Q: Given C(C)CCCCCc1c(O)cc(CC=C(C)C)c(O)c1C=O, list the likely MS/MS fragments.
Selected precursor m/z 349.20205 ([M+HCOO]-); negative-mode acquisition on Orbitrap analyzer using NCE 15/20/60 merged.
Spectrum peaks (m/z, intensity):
44.99779 : 97,
121.02919 : 100,
135.04485 : 45,
149.02408 : 114,
163.03972 : 36,
204.07828 : 189,
219.13798 : 50,
303.19457 : 1000
